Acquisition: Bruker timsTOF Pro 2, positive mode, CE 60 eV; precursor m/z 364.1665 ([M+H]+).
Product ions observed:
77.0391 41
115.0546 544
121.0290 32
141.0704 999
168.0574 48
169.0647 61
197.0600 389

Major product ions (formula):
197.0600 C13H9O2+; 169.0647 C12H9O+; 141.0704 C11H9+
Loss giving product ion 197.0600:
C8H13N3O
Neutral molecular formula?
C21H21N3O3
Which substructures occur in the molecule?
amide, benzene ring, piperidine
Structure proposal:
Cc1noc(C2CCCN(C(=O)c3ccc(Oc4ccccc4)cc3)C2)n1
